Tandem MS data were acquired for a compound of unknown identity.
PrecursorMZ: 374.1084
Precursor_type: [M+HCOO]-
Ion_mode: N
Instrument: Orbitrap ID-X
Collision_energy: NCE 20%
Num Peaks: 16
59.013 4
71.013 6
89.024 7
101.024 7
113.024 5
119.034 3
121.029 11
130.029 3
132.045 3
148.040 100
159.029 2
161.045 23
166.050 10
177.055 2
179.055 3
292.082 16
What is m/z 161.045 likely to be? C6H9O5-
Molecular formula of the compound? C14H19NO8
Where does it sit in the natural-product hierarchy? Amino acids and Peptides; Amino acid glycosides; Cyanogenic glycosides
Which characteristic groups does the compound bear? alcohol; nitrile; glycoside
Resolved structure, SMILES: N#CC=C1C=CC(O)C(O)C1OC1OC(CO)C(O)C(O)C1O
Which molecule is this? Lithospermoside
Taxonomic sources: Semiaquilegia adoxoides, Purshia mexicana, Tylosema fassoglense, Tylosema esculentum
